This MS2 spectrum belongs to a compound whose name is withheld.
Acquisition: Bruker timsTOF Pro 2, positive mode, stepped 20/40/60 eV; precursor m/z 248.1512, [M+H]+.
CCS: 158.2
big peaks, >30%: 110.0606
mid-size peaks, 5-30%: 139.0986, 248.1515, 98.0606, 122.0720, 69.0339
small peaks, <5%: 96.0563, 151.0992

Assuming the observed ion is [M+H]+, M is 248.1512 - 1.0073 = 247.1439 Da.
My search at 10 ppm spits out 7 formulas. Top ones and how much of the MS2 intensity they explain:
C9H18FN5O2 -2.1 ppm, 100%
C12H17N5O +2.5 ppm, 100%
C10H22N3O2P -4.2 ppm, 95%
C11H22ClN3O -4.9 ppm, 26%
C11H21NO5 +7.9 ppm, 26%
Fragment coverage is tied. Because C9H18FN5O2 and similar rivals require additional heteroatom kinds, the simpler C12H17N5O is chosen (+2.5 ppm; RDBE 7).
My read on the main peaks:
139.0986 C6H11N4+, loss of C6H7NO
122.0720 C6H8N3+, loss of C6H10N2O
110.0606 C6H8NO+, loss of C6H10N4
98.0606 C5H8NO+, loss of C7H10N4
These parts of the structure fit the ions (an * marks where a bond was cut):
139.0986 *NC1CCc2ncnn2C1
122.0720 *C1CCc2ncnn2C1
110.0606 *Cc1nc(C)c(C)o1
98.0606 *c1nc(C)c(C)o1
Identified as Cc1nc(CNC2CCc3ncnn3C2)oc1C (molecular formula C12H17N5O).
